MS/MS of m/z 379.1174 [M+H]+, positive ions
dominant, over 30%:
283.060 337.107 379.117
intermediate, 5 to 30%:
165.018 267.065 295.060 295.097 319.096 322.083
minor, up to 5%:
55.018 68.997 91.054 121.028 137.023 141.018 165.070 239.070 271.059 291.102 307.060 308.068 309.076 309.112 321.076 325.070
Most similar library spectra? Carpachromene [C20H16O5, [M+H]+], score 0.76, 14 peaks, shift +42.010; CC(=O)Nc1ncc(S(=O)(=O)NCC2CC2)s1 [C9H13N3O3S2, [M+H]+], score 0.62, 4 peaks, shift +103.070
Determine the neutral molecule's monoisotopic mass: 378.1103
Formula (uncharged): C22H18O6
What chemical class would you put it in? Isoflavonoids
2D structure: C1(C)(C)C=Cc2c(cc3occ(-c4ccc(OC(C)=O)cc4)c(=O)c3c2O)O1
Give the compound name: Alpinumisoflavone acetate
Instrument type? Orbitrap ID-X, MSn scans merged into one pseudo-MS2
Energy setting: NCE 20/40/45/60 merged
